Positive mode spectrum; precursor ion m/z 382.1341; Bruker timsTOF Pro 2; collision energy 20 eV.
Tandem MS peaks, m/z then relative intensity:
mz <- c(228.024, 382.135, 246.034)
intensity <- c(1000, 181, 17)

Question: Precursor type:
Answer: [M+H]+
Question: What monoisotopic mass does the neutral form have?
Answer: 381.1259
Question: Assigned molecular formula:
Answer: C19H19N5O2S
Question: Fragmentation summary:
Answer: 228.024 C11H6N3OS+
Question: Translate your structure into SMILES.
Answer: O=C(c1cnn2c(-c3cccs3)ccnc12)N1CCN(C(=O)C2CC2)CC1
